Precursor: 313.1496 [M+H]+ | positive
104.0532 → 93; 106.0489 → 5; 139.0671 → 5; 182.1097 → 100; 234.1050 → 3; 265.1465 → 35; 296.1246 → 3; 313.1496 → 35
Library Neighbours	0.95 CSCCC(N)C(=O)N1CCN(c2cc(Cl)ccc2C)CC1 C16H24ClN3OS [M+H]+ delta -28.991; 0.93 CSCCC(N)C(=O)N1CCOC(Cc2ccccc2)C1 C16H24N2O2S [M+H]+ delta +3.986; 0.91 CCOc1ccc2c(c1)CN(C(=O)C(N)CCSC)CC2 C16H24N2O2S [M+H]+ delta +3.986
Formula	C14H21FN4OS
Fragments	296.1246 C14H19FN3OS+; 265.1465 C13H18FN4O+; 182.1097 C9H13FN3+; 139.0671 C7H8FN2+; 104.0532 C4H10NS+
Neutral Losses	H3N (ammonia) to 296.1246, CH4S (methanethiol) to 265.1465
Smiles	CSCCC(N)C(=O)N1CCN(c2ccc(F)cn2)CC1
Name	(2S)-2-amino-1-[4-(5-fluoropyridin-2-yl)piperazin-1-yl]-4-(methylsulfanyl)butan-1-one
Instrument	Bruker timsTOF Pro 2
Collision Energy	20 eV
Ccs	173.4
